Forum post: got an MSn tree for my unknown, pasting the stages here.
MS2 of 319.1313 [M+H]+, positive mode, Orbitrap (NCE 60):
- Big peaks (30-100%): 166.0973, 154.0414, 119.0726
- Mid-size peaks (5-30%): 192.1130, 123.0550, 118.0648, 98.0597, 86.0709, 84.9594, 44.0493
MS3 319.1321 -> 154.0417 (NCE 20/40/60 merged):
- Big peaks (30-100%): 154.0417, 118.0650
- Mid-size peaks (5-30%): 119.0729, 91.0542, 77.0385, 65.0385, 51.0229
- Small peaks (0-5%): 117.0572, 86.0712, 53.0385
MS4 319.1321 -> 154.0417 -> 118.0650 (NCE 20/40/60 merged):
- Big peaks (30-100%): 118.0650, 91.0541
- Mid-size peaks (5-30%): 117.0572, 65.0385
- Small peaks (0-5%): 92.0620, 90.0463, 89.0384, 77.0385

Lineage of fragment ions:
C16H20ClN4O+ -(C8H11N3O)-> C8H9ClN+ -(ClH)-> C8H8N+
Formula: C16H19ClN4O
Smiles: CCc1cc(=O)nc(N2CCN(c3ccccc3Cl)CC2)[nH]1
